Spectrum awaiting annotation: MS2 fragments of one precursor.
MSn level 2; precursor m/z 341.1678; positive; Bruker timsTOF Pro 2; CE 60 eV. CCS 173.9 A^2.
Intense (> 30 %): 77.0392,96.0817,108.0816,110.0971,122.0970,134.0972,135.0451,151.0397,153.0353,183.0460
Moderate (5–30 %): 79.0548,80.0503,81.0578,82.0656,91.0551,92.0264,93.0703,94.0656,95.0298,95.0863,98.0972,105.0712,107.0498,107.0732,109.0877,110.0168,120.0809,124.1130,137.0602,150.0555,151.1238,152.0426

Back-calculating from [M+H]+, 341.1678 - 1.0073 yields a neutral mass of 340.1605 Da.
47 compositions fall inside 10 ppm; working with C17H22F2N2O3 (+2.0 ppm; RDBE 7).
So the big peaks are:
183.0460 C9H8FO3+, loss of C8H15FN2
151.0397 C8H7O3+, loss of C9H16F2N2
122.0970 C8H12N+, loss of C9H11F2NO3
110.0971 C7H12N+, loss of C10H11F2NO3
96.0817 C6H10N+, loss of C11H13F2NO3
95.0863 C7H11+, loss of C10H12F2N2O3
94.0656 C6H8N+, loss of C11H15F2NO3
82.0656 C5H8N+, loss of C12H15F2NO3
79.0548 C6H7+, loss of C11H16F2N2O3
Formula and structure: C17H22F2N2O3; FC(F)Oc1cc(OC)ccc1C(=O)N1CCC2(CCCNC2)C1
